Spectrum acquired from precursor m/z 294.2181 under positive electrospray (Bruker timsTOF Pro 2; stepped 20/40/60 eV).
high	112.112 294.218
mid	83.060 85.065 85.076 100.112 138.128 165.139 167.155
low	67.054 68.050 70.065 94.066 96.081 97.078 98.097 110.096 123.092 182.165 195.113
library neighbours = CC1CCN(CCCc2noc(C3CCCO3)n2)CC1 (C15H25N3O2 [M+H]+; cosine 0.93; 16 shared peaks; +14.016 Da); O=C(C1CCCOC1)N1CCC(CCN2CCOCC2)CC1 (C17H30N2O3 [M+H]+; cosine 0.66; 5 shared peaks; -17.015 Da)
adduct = [M+H]+
neutral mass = 293.2103
formula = C16H27N3O2
name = 4-methyl-1-{3-[5-(5-methyloxolan-2-yl)-1,2,4-oxadiazol-3-yl]propyl}piperidine
smiles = C1CC(C)CCN1CCCc1noc(C2CCC(C)O2)n1
